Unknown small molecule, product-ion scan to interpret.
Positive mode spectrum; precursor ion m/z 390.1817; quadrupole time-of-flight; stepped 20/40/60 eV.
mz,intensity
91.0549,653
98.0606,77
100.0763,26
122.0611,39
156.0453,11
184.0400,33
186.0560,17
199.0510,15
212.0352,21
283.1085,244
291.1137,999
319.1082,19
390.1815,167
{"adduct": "[M+H]+", "fragments": "291.1137 C18H15N2O2+, 283.1085 C16H15N2O3+, 184.0400 C11H6NO2+, 122.0611 C7H8NO+, 98.0606 C5H8NO+, 91.0549 C7H7+", "diagnostic_ions": "91.0549 = benzyl/tropylium", "formula": "C23H23N3O3", "groups": "amide; lactam; benzene ring", "smiles": "CN(C(=O)C12CCC(=O)N1c1ccccc1C(=O)N2Cc1ccccc1)C1CC1"}
